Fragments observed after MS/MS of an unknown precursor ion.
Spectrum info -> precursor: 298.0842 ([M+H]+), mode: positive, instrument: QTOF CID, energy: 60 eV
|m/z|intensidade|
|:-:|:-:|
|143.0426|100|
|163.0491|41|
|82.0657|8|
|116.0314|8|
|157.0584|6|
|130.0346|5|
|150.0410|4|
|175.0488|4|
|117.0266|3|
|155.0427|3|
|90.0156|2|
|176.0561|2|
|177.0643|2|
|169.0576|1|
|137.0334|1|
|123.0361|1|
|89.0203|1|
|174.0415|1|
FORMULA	C10H14F3N3O2S
SMILES	FC(F)(F)c1cnc(C2CCN(S(C)(=O)=O)CC2)[nH]1
